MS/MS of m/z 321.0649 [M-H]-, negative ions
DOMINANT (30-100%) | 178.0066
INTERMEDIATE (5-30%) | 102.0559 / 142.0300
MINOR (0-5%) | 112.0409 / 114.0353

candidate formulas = C8H14F4N4O3S (-0.3 ppm), C15H15ClN2O4 (+0.4 ppm), C10H20F2O5S2 (+0.5 ppm), C15H21Cl2FS (-1.0 ppm), C9H7F5N8 (+2.5 ppm); 85 CHNOPSFCl formulas within 10 ppm
formula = C15H15ClN2O4
rdbe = 9
smiles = CCC(NC(=O)COc1ccc(Cl)c2cccnc12)C(=O)O
instrument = Bruker timsTOF Pro 2
collision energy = 60 eV
ccs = 178.1
